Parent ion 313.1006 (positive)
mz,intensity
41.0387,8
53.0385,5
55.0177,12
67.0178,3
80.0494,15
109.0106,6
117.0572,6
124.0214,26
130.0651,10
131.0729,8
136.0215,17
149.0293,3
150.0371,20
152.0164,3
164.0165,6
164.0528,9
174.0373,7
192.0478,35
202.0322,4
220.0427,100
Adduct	[M+H]+
Candidate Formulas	C17H16N2O2S (+0.2 ppm), C12H19F2O5P (-1.6 ppm), C12H19F3N2S2 (-2.7 ppm), C12H16F4N2OS (+4.4 ppm); 26 CHNOPSFCl formulas within 5 ppm
Formula	C17H16N2O2S
Smiles	O=C(CC1CSc2ccccc2NC1=O)Nc1ccccc1
Instrument	Orbitrap ID-X, MSn scans merged into one pseudo-MS2
Collision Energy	stepped or merged NCE 15/20/40/60
